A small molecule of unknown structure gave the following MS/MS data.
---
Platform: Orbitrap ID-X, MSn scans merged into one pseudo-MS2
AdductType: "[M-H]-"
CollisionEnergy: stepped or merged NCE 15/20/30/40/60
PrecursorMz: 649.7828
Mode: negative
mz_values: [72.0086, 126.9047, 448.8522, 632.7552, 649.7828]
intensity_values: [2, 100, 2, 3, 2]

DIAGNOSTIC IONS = 126.9047 = iodide
FORMULA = C15H12I3NO4
RDBE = 9
NAME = liothyronine
SMILES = c1(I)cc(CC(N)C(=O)O)cc(I)c1Oc1ccc(O)c(I)c1
MAIN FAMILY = Hominidae
